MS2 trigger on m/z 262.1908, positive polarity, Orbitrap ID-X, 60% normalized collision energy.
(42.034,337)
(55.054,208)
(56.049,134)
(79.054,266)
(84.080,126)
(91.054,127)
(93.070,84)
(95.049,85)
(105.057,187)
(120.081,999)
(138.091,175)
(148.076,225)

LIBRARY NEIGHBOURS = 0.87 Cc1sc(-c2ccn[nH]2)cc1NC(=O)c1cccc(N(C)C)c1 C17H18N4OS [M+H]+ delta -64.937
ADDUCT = [M+H]+
FORMULA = C15H23N3O
FRAGMENTS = 120.081 C8H10N+, 79.054 C6H7+, 42.034 C2H4N+
DIAGNOSTIC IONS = 84.080 = tetrahydropyridinium (piperidine type)
GROUPS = amide, secondary amine, aniline nitrogen, benzene ring, piperidine
SMILES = N(C)(C(=O)c1cccc(N(C)C)c1)C1CCNCC1
